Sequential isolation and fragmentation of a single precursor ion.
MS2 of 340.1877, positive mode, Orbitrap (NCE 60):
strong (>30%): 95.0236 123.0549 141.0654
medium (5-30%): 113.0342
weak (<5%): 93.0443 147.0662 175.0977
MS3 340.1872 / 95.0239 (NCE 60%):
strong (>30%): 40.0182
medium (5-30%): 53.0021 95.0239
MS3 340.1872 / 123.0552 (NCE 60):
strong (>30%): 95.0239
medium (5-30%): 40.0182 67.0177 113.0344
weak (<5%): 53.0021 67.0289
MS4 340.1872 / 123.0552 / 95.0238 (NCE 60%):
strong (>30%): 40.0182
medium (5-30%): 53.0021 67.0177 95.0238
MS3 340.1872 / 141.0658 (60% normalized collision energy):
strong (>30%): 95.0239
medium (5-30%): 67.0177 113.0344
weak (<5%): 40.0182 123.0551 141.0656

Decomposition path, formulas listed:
C17H22N7O+, minus C13H19N5 gives C4H3N2O+
C17H22N7O+, minus C11H15N5 gives C6H7N2O+, minus C2H4 gives C4H3N2O+
ADDUCT	[M+H]+
FORMULA	C17H21N7O
SMILES	n1nc2ccccn2c1N1CCCN(C(=O)c2ccn(CC)n2)CC1
NAME	(1-ethyl-1H-pyrazol-3-yl)(4-[1,2,4]triazolo[4,3-a]pyridin-3-yl-1,4-diazepan-1-yl)methanone
